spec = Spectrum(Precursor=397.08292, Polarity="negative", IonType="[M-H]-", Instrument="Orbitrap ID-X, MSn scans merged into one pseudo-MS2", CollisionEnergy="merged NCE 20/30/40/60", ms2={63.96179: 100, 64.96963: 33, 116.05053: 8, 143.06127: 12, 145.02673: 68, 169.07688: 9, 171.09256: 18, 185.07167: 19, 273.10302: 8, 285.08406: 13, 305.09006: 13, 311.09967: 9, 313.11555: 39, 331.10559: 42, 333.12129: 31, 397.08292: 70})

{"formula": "C18H17F3N2O3S", "smiles": "O=C(Nc1ccc(N2CCCCS2(=O)=O)cc1)c1ccccc1C(F)(F)F"}
